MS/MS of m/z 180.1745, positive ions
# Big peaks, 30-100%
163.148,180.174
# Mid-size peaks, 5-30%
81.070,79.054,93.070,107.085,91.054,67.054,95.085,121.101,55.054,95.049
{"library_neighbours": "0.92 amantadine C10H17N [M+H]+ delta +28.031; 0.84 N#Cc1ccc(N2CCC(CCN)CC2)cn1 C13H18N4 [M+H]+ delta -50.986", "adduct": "[M+H]+", "neutral_mass": "179.1674", "candidate_formulas": "C12H21N (-1.0 ppm)", "formula": "C12H21N", "fragments": "163.148 C12H19+, 81.070 C6H9+, 79.054 C6H7+", "neutral_losses": "H3N (ammonia) to 163.148", "rdbe": "3", "class": "Organic nitrogen compounds > Organonitrogen compounds > Amines", "name": "rimantadine", "smiles": "CC(N)C12CC3CC(CC(C3)C1)C2", "instrument": "Orbitrap ID-X, MSn scans merged into one pseudo-MS2", "collision_energy": "merged NCE 20/30/40/60"}
